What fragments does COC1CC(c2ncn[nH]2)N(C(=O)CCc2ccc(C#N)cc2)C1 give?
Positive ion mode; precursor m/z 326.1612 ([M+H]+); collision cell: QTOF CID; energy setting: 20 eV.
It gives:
strong (>30%): 169.109 326.163
medium (5-30%): 137.083 231.113
weak (<5%): 100.077 120.057 294.136
